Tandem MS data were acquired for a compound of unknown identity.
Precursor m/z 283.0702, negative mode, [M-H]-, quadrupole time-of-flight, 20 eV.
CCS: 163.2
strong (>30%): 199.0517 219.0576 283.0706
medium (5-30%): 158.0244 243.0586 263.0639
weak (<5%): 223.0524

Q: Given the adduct [M-H]-, what is the neutral mass? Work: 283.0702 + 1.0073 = 284.0775 Da.
Elemental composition C13H11F3N2O2 (+0.8 ppm, RDBE 8), picked from 39 formulas within 10 ppm.
Major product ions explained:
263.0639 C13H9F2N2O2-, loss of hydrogen fluoride (FH)
243.0586 C13H8FN2O2-, loss of F2H2
199.0517 C11H7N2O2-, loss of C2H3F3
This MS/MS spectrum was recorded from O=C(CC(F)(F)F)Nc1cccc(-c2nc(C)co2)c1, which has the formula C13H11F3N2O2.
